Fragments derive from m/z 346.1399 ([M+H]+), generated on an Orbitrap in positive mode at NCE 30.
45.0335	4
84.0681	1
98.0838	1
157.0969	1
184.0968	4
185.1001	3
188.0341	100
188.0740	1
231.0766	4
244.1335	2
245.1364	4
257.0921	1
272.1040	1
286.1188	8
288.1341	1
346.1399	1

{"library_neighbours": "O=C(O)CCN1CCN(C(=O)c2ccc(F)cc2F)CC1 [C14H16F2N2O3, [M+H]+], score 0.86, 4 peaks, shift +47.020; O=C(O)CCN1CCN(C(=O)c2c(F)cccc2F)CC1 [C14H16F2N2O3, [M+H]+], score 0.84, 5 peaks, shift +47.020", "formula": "C17H19N3O5", "fragments": "286.1188 C15H16N3O3+; 231.0766 C12H11N2O3+; 188.0341 C10H6NO3+; 45.0335 C2H5O+", "smiles": "COCC(=O)N1CCN(C(=O)c2ccc3c(c2)C(=O)N(C)C3=O)CC1"}
